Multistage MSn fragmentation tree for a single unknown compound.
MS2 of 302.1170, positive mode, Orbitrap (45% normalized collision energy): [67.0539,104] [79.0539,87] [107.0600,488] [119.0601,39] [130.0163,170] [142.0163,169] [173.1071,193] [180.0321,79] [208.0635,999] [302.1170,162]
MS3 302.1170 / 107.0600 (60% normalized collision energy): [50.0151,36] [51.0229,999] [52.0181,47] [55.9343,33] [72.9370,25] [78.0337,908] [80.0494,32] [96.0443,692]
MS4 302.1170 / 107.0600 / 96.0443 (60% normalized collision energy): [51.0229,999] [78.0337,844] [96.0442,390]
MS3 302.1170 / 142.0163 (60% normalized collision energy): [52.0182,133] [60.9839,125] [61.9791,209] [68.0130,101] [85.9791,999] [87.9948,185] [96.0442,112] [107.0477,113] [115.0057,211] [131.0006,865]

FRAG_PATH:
C15H17ClN5+, minus C9H10ClN3 gives C6H7N2+
C15H17ClN5+, minus C10H12N2 gives C5H5ClN3+
Q: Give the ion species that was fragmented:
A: [M+H]+
Q: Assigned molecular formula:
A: C15H16ClN5
Q: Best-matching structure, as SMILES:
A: Clc1cnc(N2CCC3CN(c4ccccn4)CC32)nc1
